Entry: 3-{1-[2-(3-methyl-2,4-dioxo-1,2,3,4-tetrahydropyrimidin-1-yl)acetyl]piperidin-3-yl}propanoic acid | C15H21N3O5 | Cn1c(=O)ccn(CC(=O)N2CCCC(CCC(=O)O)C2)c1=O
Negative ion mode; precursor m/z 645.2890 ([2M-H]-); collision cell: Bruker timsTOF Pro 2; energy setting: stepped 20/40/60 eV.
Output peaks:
<peaks>
(322.141, 100) C15H20N3O5-,
(156.103, 10) C8H14NO2-,
(125.036, 3) C5H5N2O2-
</peaks>
